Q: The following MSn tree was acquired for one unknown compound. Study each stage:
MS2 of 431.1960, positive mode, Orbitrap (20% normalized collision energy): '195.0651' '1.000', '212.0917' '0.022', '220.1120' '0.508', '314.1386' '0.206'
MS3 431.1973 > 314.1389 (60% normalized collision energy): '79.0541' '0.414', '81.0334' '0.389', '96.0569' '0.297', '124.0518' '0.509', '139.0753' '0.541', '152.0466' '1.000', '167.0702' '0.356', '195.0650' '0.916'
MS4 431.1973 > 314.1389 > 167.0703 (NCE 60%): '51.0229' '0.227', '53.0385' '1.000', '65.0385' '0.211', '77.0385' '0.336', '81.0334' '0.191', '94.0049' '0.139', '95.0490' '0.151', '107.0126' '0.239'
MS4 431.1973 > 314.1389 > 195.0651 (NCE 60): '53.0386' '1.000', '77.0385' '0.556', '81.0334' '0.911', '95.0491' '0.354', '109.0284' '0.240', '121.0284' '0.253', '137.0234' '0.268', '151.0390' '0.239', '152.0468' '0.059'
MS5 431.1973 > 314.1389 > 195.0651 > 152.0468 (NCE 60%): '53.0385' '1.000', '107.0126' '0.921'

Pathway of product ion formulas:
C26H27N2O4+ -(C8H7N)-> C18H20NO4+ -(C9H9NO)-> C9H11O3+
C26H27N2O4+ -(C8H7N)-> C18H20NO4+ -(C8H9N)-> C10H11O4+ -(C2H3O)-> C8H8O3+
1. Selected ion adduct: [M+H]+
2. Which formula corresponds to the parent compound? C26H26N2O4
3. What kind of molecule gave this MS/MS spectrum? Organoheterocyclic compounds > Indoles and derivatives
4. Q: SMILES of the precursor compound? COc1cc(C(=O)NCC(c2ccccc2)c2c[nH]c3ccccc23)cc(OC)c1OC
